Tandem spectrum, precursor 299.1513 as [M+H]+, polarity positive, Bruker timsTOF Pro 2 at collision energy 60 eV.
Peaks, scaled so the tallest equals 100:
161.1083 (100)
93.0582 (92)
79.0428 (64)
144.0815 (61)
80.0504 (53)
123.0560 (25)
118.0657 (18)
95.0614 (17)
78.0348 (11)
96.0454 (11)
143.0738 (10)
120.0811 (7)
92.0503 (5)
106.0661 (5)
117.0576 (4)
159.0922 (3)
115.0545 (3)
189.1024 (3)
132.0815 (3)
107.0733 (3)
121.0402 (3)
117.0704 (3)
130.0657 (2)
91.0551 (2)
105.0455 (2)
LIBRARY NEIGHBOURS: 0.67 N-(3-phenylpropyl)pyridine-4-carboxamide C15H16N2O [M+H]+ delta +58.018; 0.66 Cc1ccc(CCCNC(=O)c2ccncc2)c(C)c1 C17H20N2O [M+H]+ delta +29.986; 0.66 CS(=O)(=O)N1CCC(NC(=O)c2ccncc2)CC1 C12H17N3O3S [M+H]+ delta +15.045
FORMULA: C16H18N4O2
PRECURSOR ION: C16H19N4O2+
FRAGMENTS: 161.1083 C10H13N2+, 123.0560 C6H7N2O+, 95.0614 C5H7N2+, 93.0582 C6H7N+, 92.0503 C6H6N+, 80.0504 C5H6N+, 79.0428 C5H5N+, 78.0348 C5H4N+
SMILES: O=C(NC1(c2noc(C3CC3)n2)CCCC1)c1ccncc1
